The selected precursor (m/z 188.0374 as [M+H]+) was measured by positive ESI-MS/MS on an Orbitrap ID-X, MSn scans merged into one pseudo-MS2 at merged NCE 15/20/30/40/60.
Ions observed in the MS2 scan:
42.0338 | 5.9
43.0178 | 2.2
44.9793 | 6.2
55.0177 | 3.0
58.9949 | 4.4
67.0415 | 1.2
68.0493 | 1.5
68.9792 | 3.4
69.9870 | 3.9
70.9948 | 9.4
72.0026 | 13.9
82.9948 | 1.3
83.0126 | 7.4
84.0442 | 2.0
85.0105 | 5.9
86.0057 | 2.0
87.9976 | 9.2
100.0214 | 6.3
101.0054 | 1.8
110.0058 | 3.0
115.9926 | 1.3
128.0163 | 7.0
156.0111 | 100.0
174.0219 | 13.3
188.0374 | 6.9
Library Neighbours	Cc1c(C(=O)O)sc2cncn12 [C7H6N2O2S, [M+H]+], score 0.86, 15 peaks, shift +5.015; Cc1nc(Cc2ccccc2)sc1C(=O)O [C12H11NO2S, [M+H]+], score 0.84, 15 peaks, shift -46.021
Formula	C7H9NO3S
Fragments	174.0219 C6H8NO3S+; 156.0111 C6H6NO2S+; 128.0163 C5H6NOS+; 100.0214 C4H6NS+
Neutral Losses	CH4O (methanol) to 156.0111
Groups	carboxylic acid; methoxy; thiazole
Smiles	COCc1nc(C)c(C(=O)O)s1
